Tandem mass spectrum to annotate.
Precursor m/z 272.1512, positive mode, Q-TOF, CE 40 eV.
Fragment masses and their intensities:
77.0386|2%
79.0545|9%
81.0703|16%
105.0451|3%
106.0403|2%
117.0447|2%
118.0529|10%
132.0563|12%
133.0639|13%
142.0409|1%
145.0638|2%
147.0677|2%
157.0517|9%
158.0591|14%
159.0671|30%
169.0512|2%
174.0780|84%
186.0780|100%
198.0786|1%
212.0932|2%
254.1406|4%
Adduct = [M+H]+
Precursor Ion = C14H18N5O+
Formula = C14H17N5O
Rdbe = 9
Groups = alcohol; aniline nitrogen; pyrimidine
Smiles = OC1CCCC1CNc1nccc(-c2cnccn2)n1
